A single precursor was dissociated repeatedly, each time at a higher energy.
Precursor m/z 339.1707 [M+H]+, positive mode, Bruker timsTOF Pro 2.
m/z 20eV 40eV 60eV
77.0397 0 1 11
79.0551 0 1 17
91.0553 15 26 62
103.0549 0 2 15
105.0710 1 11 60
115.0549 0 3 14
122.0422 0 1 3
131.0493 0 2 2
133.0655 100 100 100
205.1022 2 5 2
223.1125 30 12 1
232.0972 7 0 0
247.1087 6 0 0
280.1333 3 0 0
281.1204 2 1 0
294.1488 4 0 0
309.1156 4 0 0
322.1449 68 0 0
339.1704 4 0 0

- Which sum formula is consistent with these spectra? C20H22N2O3
- Annotation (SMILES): NC(=O)CCN(Cc1ccccc1)C(=O)C1OCCc2ccccc21
